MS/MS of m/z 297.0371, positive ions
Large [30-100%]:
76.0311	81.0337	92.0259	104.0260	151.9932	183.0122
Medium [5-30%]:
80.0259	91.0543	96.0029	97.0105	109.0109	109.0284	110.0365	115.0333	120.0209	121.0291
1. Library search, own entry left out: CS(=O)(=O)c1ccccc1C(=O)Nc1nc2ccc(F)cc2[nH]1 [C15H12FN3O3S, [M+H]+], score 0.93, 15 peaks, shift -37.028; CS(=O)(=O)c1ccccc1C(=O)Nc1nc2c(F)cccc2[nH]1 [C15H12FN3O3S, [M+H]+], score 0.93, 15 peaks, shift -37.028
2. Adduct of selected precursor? [M+H]+
3. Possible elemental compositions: C9H13O9P (+0.4 ppm), C10H17O4PS2 (-2.6 ppm), C12H12N2O3S2 (+3.0 ppm), C9H8ClF3N4O2 (+3.5 ppm), C10H9FN6S2 (-5.4 ppm); 73 CHNOPSFCl formulas within 10 ppm
4. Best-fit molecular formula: C12H12N2O3S2
5. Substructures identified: sulfone, benzene ring, thiazole
6. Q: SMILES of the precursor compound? Cn1ccsc1=NC(=O)c1ccccc1S(C)(=O)=O
7. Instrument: Bruker timsTOF Pro 2
8. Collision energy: 60 eV
9. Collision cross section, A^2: 157.3
